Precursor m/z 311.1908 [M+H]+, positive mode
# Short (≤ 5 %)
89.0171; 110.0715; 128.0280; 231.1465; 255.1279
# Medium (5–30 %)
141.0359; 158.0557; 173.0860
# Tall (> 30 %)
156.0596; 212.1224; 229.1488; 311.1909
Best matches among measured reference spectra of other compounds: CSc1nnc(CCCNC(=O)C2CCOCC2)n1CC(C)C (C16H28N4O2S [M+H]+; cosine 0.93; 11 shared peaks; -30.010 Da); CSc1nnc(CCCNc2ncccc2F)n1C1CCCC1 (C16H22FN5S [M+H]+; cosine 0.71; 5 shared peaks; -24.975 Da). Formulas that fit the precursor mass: C15H26N4OS (+2.6 ppm), C8H23FN10S (+7.5 ppm), C12H30N4OS2 (-8.3 ppm), C12H22N8O2 (-9.8 ppm); 21 CHNOPSFCl formulas within 10 ppm. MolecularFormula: C15H26N4OS. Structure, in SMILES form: CSc1nnc(CCCNC(=O)C2CCC2)n1CC(C)C. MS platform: Bruker timsTOF Pro 2. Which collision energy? 20/40/60 eV combined. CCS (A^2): 178.5.
